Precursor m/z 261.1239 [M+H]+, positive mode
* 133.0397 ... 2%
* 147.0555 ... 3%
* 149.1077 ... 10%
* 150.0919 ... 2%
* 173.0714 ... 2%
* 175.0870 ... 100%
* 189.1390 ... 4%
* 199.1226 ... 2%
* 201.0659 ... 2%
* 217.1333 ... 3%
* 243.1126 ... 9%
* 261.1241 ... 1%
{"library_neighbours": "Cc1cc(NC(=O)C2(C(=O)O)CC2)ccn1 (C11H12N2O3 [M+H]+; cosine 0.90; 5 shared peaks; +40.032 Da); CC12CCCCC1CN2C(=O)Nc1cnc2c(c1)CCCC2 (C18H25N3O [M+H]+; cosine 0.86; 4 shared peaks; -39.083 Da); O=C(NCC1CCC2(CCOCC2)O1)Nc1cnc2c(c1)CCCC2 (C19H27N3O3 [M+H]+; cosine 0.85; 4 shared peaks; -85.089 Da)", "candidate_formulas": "C7H16N8OS (-0.6 ppm), C14H16N2O3 (+2.0 ppm), C12H21O4P (-4.3 ppm), C9H16F4N2O2 (+7.0 ppm), C12H13FN6 (-7.5 ppm); 18 CHNOPSFCl formulas within 10 ppm", "formula": "C14H16N2O3", "fragments": "243.1126 C14H15N2O2+, 175.0870 C10H11N2O+, 149.1077 C9H13N2+", "neutral_losses": "H2O (water) to 243.1126", "smiles": "O=C(O)C1(C(=O)Nc2cnc3c(c2)CCCC3)CC1", "instrument": "Bruker timsTOF Pro 2", "collision_energy": "40 eV", "ccs": "162.0"}
